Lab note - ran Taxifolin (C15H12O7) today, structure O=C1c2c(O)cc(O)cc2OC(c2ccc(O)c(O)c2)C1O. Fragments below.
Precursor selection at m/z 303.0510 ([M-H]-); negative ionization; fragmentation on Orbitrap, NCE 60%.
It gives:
ProductMz	int	label
151.003	167	C7H3O4-
150.032	248	C8H6O3-
125.024	969	C6H5O3-
124.016	164	C6H4O3-
123.045	294	C7H7O2-
83.013	327
65.003	197
57.034	999
